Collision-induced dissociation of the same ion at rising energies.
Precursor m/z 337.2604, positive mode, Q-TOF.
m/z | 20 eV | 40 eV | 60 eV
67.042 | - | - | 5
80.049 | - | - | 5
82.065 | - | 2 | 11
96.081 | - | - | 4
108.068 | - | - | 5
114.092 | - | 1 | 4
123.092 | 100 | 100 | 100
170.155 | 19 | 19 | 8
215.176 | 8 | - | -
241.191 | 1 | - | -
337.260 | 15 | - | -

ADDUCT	[M+H]+
FRAGMENTS	170.155 C10H20NO+; 123.092 C7H11N2+; 82.065 C5H8N+
FORMULA	C18H32N4O2
SMILES	Cc1nn(C)cc1C(C)NC(=O)C(C(C)C)N1CC(C)OC(C)C1
